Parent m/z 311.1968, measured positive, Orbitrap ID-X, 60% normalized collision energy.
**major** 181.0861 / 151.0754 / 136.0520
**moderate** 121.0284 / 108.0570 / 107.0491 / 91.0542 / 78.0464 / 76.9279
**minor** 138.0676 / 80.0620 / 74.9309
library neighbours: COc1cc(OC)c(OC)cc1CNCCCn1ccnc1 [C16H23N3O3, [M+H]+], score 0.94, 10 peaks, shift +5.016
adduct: [M+H]+
formula: C16H26N2O4
fragments: 181.0861 C10H13O3+, 151.0754 C9H11O2+, 136.0520 C8H8O2+, 121.0284 C7H5O2+, 108.0570 C7H8O+, 107.0491 C7H7O+, 91.0542 C7H7+, 78.0464 C6H6+
groups: methoxy; secondary amine; tertiary amine; benzene ring; morpholine
smiles: COc1cc(OC)c(OC)cc1CNCCN1CCOCC1
